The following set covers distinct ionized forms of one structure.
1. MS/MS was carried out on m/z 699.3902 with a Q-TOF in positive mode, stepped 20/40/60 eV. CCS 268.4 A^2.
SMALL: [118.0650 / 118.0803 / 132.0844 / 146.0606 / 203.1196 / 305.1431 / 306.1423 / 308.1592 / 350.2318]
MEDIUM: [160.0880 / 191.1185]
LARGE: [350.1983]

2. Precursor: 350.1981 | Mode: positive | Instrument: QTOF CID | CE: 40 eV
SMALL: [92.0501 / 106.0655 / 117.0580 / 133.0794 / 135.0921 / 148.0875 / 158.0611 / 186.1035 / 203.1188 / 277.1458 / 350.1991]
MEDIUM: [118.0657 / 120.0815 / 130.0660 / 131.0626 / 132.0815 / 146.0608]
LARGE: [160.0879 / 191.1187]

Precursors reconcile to 349.1915 from 699.3902 as [2M+H]+, 349.1908 from 350.1981 as [M+H]+.
1. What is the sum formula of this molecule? C20H23N5O
2. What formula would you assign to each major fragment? from the [2M+H]+ precursor, 350.1983 C20H24N5O+, 191.1185 C11H15N2O+, 160.0880 C9H10N3+, 146.0606 C9H8NO+
3. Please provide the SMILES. CCN1C(=O)CC(CNc2nc(C)cc(C)c2C#N)C1c1cccnc1
